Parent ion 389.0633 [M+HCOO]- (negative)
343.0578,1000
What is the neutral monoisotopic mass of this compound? 344.0652. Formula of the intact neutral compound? C14H12ClF3N4O. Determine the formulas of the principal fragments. 343.0578 C14H11ClF3N4O-. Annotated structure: C(F)(F)(F)C1CCNc2c(C(=O)Nc3ccc(Cl)cc3)cnn21. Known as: N-(4-chlorophenyl)-7-(trifluoromethyl)-4H,5H,6H,7H-pyrazolo[1,5-a]pyrimidine-3-carboxamide. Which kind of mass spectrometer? Orbitrap ID-X. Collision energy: NCE 20%.
